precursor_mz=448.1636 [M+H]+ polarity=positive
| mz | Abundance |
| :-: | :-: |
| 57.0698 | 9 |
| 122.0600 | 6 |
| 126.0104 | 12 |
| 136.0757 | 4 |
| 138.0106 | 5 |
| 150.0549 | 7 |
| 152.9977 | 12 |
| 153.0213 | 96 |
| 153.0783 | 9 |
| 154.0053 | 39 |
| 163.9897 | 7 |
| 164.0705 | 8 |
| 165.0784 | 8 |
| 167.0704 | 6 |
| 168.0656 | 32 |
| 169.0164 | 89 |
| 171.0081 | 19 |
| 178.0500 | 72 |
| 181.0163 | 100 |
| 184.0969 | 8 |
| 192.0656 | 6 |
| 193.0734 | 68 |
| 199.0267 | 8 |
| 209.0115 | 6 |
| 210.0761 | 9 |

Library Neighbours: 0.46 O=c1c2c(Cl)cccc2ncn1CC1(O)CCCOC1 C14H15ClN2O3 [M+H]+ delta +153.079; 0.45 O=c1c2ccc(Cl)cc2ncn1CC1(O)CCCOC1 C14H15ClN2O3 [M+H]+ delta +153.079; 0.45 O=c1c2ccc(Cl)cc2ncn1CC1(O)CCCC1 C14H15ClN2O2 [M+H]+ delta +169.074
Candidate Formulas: C22H26ClN3O5 (+0.5 ppm), C19H33Cl2F2NO2S (-3.1 ppm), C22H29Cl2F2NO2 (+4.4 ppm); 101 CHNOPSFCl formulas within 5 ppm
Formula: C22H26ClN3O5
Precursor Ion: C22H27ClN3O5+
Diagnostic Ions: 57.0698 = butyl cation
Groups: amide; methoxy; benzene ring; pyrazole; aryl chloride
Smiles: COc1cc(NC(=O)Cn2c3ccc(Cl)cc3c(=O)n2C(C)(C)C)cc(OC)c1OC
Instrument: Orbitrap ID-X
Collision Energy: 60% (normalized)
